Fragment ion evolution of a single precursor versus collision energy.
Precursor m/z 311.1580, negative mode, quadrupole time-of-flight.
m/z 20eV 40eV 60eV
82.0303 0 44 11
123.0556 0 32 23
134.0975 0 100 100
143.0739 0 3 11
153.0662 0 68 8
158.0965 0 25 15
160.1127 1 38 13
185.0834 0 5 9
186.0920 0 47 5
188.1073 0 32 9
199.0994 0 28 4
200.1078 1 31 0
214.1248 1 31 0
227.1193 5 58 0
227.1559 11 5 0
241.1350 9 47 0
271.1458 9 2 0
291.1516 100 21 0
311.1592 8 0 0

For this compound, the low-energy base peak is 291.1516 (C16H20FN2O2-) and the high-energy base peak is 134.0975 (C9H12N-).
adduct: [M-H]-
formula: C16H22F2N2O2
name: 4-(2,2-difluoroethyl)-N-(3-ethyl-4-methylphenyl)morpholine-3-carboxamide
smiles: CCc1cc(NC(=O)C2COCCN2CC(F)F)ccc1C
